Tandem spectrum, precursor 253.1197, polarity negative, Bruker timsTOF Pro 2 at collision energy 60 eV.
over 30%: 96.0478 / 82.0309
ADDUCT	[M-H]-
NEUTRAL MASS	254.1267
CANDIDATE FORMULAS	C12H18N2O4 (+1.3 ppm), C9H19FN2O5 (-3.2 ppm), C10H23FN2S2 (-6.7 ppm), C12H21ClF2O (+8.2 ppm), C10H15FN6O (-8.5 ppm); 15 CHNOPSFCl formulas within 10 ppm
FORMULA	C12H18N2O4
RDBE	5
SMILES	Cc1nc(C)c(C(=O)NC(C(=O)O)C(C)(C)C)o1
NAME	2-[(2,4-dimethyl-1,3-oxazol-5-yl)formamido]-3,3-dimethylbutanoic acid
